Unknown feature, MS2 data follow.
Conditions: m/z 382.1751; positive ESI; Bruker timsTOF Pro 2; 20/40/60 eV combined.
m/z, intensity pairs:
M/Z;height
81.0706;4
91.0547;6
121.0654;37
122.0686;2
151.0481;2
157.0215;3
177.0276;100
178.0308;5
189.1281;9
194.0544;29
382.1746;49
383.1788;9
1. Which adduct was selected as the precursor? [M+H]+
2. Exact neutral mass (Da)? 381.1664
3. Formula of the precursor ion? C19H23F3N3O2+
4. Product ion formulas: 194.0544 C6H7F3N3O+, 177.0276 C6H4F3N2O+, 121.0654 C8H9O+, 91.0547 C7H7+, 81.0706 C6H9+
5. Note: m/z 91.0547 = C7H7+
6. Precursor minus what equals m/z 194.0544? C13H16O
7. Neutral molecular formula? C19H22F3N3O2
8. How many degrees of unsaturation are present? 9
9. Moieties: amide, methoxy, benzene ring, pyrazole, trifluoromethyl
10. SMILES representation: C1CCC(CNC(=O)c2cnn(CC(F)(F)F)c2)(c2cccc(OC)c2)C1
